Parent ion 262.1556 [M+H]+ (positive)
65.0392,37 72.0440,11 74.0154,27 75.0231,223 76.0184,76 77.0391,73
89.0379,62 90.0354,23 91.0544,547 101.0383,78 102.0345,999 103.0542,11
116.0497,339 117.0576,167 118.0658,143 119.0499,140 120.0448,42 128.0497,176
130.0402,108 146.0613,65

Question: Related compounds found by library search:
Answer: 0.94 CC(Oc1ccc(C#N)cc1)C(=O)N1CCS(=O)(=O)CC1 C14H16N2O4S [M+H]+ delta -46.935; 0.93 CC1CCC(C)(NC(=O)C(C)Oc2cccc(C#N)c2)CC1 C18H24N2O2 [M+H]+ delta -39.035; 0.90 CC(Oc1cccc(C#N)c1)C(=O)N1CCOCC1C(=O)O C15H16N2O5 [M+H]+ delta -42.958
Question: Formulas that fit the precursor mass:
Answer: C7H19N9S (-0.3 ppm), C14H19N3O2 (+2.3 ppm), C7H16FN9O (+8.2 ppm); 8 CHNOPSFCl formulas within 10 ppm
Question: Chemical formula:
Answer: C14H19N3O2
Question: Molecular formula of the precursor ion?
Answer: C14H20N3O2+
Question: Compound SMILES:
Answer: CC(C)N(CCOc1ccc(C#N)cc1)CC(N)=O
Question: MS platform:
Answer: Bruker timsTOF Pro 2
Question: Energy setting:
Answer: 60 eV
Question: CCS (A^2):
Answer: 167.5
